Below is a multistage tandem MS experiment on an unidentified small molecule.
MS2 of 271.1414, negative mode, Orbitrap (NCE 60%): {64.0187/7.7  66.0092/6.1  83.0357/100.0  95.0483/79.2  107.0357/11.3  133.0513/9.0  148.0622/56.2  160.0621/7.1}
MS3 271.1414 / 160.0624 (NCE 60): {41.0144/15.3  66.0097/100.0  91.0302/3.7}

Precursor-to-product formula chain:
C12H15N8-, minus C5H9N3 gives C7H6N5-
Adduct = [M-H]-
Formula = C12H16N8
Smiles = Cc1cc(NCCc2nnc(C)n2C)n2ncnc2n1
